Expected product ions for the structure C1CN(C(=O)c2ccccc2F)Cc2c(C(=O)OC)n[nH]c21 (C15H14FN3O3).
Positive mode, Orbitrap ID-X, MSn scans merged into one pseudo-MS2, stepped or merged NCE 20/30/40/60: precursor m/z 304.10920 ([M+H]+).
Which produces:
74.01502: 0.11 / 75.02286: 0.70 / 95.02909: 0.08 / 113.03963: 0.37 / 123.02389: 1.00 / 123.03500: 0.32 / 290.09381: 0.35 / 304.10957: 0.11
